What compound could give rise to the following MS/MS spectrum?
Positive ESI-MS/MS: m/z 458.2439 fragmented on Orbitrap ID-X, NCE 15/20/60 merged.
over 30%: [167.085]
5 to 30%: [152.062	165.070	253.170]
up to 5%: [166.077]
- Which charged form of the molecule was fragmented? [M+H]+
- Suggest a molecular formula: C28H31N3O3
- Proposed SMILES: COC(=O)C(Cc1ccccc1)NC(=O)N1CCN(C(c2ccccc2)c2ccccc2)CC1
